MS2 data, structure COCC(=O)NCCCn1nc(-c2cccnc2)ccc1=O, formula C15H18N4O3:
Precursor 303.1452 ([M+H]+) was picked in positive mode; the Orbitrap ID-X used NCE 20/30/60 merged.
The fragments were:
• 130.0858 | 100% [C6H12NO2+]
• 214.0974 | 75% [C12H12N3O+]
• 102.0544 | 11% [C4H8NO2+]
• 303.1455 | 11% [C15H19N4O3+]
• 186.0659 | 9% [C10H8N3O+]
• 44.0493 | 3% [C2H6N+]
• 45.0333 | 2% [C2H5O+]
• 158.0709 | 2% [C9H8N3+]
